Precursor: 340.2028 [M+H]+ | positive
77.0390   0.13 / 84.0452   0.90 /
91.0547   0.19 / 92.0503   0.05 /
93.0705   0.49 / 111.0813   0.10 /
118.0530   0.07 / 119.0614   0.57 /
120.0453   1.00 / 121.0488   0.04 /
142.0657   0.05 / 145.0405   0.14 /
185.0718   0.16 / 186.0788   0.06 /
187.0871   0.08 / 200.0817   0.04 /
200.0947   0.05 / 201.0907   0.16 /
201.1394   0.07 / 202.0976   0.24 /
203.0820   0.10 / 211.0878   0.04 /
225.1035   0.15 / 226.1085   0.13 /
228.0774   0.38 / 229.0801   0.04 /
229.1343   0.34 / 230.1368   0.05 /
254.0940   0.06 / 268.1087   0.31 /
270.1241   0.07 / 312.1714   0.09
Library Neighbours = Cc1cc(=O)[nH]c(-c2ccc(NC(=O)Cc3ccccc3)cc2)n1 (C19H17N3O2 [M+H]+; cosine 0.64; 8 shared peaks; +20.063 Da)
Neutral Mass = 339.1947
Candidate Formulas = C14H31Cl2N5 (-0.4 ppm), C20H25N3O2 (+2.5 ppm), C15H26ClN7 (+5.0 ppm); 29 CHNOPSFCl formulas within 10 ppm
Formula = C20H25N3O2
Fragments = 228.0774 C12H10N3O2+, 120.0453 C7H6NO+, 93.0705 C7H9+
Diagnostic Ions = 77.0390 = phenyl
Name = N-[4-(4-methyl-6-oxo-1,6-dihydropyrimidin-2-yl)phenyl]-1-(2-methylpropyl)cyclobutane-1-carboxamide
Smiles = Cc1cc(=O)[nH]c(-c2ccc(NC(=O)C3(CC(C)C)CCC3)cc2)n1
Instrument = Bruker timsTOF Pro 2
Collision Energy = 60 eV
Ccs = 195.6
